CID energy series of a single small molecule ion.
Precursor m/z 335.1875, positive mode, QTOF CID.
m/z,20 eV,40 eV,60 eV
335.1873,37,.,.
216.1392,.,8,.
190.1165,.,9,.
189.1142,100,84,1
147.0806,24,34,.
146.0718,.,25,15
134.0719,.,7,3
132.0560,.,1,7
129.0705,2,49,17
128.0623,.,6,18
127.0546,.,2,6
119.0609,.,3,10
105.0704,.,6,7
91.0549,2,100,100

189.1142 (C10H13N4+) is most intense at low collision energy but is overtaken by 91.0549 (C7H7+) at high collision energy.
1. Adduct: [M+H]+
2. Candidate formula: C20H22N4O
3. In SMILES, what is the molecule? c1ccc(CCCC(=O)N2CCN(c3ccc(C#N)nc3)CC2)cc1
4. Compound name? 5-[4-(4-phenylbutanoyl)piperazin-1-yl]pyridine-2-carbonitrile
